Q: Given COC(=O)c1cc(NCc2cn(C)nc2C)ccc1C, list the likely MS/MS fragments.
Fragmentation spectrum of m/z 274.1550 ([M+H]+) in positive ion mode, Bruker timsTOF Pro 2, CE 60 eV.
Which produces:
[(68.0498,36), (77.0384,5), (78.0461,3), (80.0497,4), (82.0652,19), (89.0390,7), (91.0551,19), (95.0614,4), (97.0767,9), (105.0342,4), (109.0768,100), (117.0575,6), (118.0660,11), (134.0368,3), (146.0606,3), (178.0880,4)]
Ion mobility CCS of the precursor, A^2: 164.3
